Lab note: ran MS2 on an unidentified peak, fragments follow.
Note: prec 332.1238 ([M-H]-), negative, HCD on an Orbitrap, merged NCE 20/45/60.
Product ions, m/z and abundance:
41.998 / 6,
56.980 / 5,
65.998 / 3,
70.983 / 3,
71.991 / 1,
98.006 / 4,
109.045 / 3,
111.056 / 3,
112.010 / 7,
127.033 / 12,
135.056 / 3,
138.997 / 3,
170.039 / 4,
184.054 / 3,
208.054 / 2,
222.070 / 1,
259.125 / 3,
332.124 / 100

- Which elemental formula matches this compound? C17H20FN3OS
- Anyone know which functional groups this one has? amide, benzene ring, pyrrolidine, aryl fluoride
- SMILES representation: c1cc(CC2CCN(C(=O)c3c(C)nsc3NC)C2)ccc1F
- So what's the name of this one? 4-{3-[(4-fluorophenyl)methyl]pyrrolidine-1-carbonyl}-N,3-dimethyl-1,2-thiazol-5-amine
